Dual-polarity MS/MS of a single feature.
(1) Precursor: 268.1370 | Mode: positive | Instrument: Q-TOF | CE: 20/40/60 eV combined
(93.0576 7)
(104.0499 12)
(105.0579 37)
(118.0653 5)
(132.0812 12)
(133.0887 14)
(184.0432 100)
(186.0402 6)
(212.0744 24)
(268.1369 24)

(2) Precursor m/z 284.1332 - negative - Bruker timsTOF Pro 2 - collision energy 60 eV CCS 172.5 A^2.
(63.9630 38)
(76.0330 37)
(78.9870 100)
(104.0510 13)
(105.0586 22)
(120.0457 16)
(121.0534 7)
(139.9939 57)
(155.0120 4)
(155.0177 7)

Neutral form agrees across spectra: 285.1403 from 268.1370 as [M+H-H2O]+, 285.1405 from 284.1332 as [M-H]-.
{"formula": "C14H23NO3S", "fragments": "from the [M+H-H2O]+ precursor, 212.0744 C10H14NO2S+, 184.0432 C8H10NO2S+, 133.0887 C9H11N+, 132.0812 C9H10N+, 105.0579 C7H7N+", "smiles": "CCC(C)C(C)(O)CNc1ccc(S(C)(=O)=O)cc1"}
